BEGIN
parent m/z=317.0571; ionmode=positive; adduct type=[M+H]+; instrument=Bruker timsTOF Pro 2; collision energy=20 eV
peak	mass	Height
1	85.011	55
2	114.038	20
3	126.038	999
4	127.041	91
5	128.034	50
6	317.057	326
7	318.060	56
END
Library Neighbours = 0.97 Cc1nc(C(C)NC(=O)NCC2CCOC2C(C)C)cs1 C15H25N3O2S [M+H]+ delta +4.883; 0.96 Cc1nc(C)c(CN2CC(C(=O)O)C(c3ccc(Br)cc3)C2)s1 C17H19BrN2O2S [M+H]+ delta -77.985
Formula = C13H11F3N2O2S
Rdbe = 8
Smiles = Cc1nc(CNC(=O)c2cc(F)c(F)c(O)c2F)c(C)s1
